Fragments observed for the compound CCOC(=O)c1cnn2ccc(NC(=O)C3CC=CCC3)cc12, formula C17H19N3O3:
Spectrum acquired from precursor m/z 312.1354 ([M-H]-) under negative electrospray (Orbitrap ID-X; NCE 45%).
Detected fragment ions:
m/z 204.0769 | relInt 100 | ann C10H10N3O2-;
m/z 132.0559 | relInt 32 | ann C7H6N3-;
m/z 131.0482 | relInt 30 | ann C7H5N3-;
m/z 41.9980 | relInt 23 | ann CNO-;
m/z 230.0560 | relInt 20 | ann C11H8N3O3-;
m/z 176.0458 | relInt 17 | ann C8H6N3O2-;
m/z 312.1346 | relInt 16 | ann C17H18N3O3-;
m/z 175.0381 | relInt 13 | ann C8H5N3O2-;
m/z 258.0877 | relInt 13 | ann C13H12N3O3-;
m/z 240.1138 | relInt 13 | ann C14H14N3O-;
m/z 284.1039 | relInt 12 | ann C15H14N3O3-;
m/z 158.0350 | relInt 8 | ann C8H4N3O-;
m/z 104.0499 | relInt 6 | ann C7H6N-;
m/z 212.1073 | relInt 5
